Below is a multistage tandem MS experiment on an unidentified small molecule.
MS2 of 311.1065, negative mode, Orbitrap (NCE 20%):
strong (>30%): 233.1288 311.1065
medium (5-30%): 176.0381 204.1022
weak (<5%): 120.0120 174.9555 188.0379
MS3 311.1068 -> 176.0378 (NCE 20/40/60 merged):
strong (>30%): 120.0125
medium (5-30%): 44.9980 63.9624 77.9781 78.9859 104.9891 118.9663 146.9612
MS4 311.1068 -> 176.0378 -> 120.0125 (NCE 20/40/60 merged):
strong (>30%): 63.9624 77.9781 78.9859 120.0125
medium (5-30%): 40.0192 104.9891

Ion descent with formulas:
C14H19N2O4S- -(C8H9NO)-> C6H10NO3S- -(C3H4O)-> C3H6NO2S-
Question: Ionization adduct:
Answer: [M-H]-
Question: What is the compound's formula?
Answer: C14H20N2O4S
Question: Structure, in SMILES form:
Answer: COc1ccccc1NC(=O)C1CCCN(S(C)(=O)=O)C1
Question: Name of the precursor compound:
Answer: N-(2-methoxyphenyl)-1-(methylsulfonyl)piperidine-3-carboxamide
